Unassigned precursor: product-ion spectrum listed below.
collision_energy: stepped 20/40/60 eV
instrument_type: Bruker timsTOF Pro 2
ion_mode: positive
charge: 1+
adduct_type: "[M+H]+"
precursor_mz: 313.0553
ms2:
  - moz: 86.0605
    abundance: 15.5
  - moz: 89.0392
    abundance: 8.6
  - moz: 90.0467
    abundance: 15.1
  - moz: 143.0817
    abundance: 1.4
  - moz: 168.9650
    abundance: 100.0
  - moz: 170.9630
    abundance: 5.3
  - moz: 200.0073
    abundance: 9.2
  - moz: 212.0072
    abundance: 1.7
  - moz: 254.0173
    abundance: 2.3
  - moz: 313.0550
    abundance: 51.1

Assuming [M+H]+, subtracting the adduct gives 313.0553 - 1.0073 = 312.0480 Da for the neutral.
Elemental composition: C13H17BrN2O2, +2.2 ppm, RDBE 6.
Breaking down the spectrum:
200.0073 C8H11BrN+, loss of C5H7NO2
168.9650 C7H6Br+, loss of C6H12N2O2
90.0467 C7H6+, loss of C6H12BrN2O2
89.0392 C7H5+, loss of C6H13BrN2O2
86.0605 C4H8NO+, loss of C9H10BrNO
Q: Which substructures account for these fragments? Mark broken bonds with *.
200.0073 *N(C)Cc1ccccc1Br
168.9650 *Cc1ccccc1Br
90.0467 *Cc1ccccc1*
89.0392 *Cc1ccccc1*
Taken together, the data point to N-[(2-bromophenyl)methyl]-N-methylmorpholine-2-carboxamide (C13H17BrN2O2; CN(Cc1ccccc1Br)C(=O)C1CNCCO1).
